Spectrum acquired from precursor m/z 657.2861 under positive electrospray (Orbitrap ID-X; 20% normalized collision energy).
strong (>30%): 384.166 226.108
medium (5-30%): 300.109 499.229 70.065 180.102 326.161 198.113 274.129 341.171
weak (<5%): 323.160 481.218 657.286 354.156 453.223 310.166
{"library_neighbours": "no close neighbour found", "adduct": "[M+H]+", "formula": "C30H44N2O14", "precursor_ion": "C30H45N2O14+", "fragments": "499.229 C23H35N2O10+, 384.166 C18H26NO8+, 326.161 C16H24NO6+, 300.109 C13H18NO7+, 226.108 C11H16NO4+, 198.113 C10H16NO3+, 180.102 C10H14NO2+, 70.065 C4H8N+", "diagnostic_ions": "70.065 = pyrrolinium (proline/pyrrolidine immonium)", "groups": "ester, amide, pyrrolidine", "name": "amyloid P-IN-1", "smiles": "O=C(OCOC(=O)C1CCCN1C(=O)CCCCC(=O)N1CCCC1C(=O)OCOC(=O)OC1CCOCC1)OC1CCOCC1"}
